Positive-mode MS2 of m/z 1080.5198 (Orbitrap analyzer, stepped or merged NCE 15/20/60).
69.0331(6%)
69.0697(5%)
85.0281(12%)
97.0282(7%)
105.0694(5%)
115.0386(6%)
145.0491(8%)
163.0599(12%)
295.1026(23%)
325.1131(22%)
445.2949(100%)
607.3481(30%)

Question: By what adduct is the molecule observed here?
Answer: [M+NH4]+
Question: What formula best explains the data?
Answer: C50H78O24
Question: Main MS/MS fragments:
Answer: 607.3481 C33H51O10+; 445.2949 C27H41O5+; 325.1131 C12H21O10+; 163.0599 C6H11O5+; 145.0491 C6H9O4+; 115.0386 C5H7O3+; 97.0282 C5H5O2+; 85.0281 C4H5O2+
Question: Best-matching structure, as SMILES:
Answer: CC1CCC2(OC1)OC1CC3C4CCC5CC(OC6OC(CO)C(OC7OC(CO)C(O)C(OC8OCC(O)C(O)C8O)C7OC7OC(CO)C(O)C(O)C7O)C(O)C6O)C(O)CC5(C)C4=CC(=O)C3(C)C1C2C
